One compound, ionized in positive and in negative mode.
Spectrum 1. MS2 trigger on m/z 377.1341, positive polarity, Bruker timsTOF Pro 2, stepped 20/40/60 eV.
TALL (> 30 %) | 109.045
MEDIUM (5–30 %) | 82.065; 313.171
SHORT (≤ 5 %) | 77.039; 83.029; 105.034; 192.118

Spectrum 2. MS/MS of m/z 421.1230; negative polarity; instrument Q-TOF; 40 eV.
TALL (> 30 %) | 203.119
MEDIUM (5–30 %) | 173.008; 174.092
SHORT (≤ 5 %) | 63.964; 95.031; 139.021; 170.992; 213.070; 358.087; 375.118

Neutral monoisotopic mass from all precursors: 376.1268 from 377.1341 as [M+H]+; 376.1248 from 421.1230 as [M+HCOO]-.
Formula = C19H21FN2O3S
Fragments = from the [M+H]+ precursor, 109.045 C7H6F+; 105.034 C7H5O+; 82.065 C5H8N+
Smiles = O=C(NC1CCN(S(=O)(=O)Cc2ccc(F)cc2)CC1)c1ccccc1
Name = N-{1-[(4-fluorophenyl)methanesulfonyl]piperidin-4-yl}benzamide
